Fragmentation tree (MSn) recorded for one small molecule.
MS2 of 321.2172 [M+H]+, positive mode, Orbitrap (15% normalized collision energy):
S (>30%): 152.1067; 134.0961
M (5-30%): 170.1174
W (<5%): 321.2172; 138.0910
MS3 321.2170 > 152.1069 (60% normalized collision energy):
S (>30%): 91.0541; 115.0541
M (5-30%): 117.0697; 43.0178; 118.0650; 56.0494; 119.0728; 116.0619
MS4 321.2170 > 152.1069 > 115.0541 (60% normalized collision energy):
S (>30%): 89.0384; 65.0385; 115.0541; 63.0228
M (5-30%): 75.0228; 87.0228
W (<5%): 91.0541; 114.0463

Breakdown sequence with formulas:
C18H29N2O3+ -(C9H15NO2)-> C9H14NO+ -(H7NO)-> C9H7+
{"formula": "C18H28N2O3", "smiles": "COC(C1CCCN1)C(C)C(=O)NC(C)C(O)c1ccccc1", "name": "Dap-NE"}
